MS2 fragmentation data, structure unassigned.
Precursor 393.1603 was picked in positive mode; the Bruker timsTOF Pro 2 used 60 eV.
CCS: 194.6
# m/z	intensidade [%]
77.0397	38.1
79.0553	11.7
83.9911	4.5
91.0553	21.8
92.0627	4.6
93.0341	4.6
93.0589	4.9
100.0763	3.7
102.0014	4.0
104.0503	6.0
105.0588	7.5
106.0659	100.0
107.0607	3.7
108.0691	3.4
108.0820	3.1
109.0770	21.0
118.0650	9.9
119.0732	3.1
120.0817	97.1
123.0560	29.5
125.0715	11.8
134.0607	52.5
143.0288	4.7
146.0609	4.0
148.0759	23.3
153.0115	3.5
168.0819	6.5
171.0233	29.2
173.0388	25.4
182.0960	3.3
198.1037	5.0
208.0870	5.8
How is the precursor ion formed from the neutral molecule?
[M+H]+
Give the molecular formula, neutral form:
C18H24N4O4S
Identify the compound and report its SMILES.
Cc1nn(CC(=O)N(C)c2ccccc2)c(C)c1S(=O)(=O)N1CCOCC1
What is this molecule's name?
2-[3,5-dimethyl-4-(morpholine-4-sulfonyl)-1H-pyrazol-1-yl]-N-methyl-N-phenylacetamide
